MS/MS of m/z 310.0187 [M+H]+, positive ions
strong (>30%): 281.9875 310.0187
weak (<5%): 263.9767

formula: C12H12BrN3O2
neutral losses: C2H4 (ethylene) to 281.9875, C2H6O (ethanol) to 263.9767
rdbe: 8
smiles: CCOC(=O)c1cnn(-c2cccc(Br)c2)c1N
instrument: Orbitrap ID-X
collision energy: NCE 20
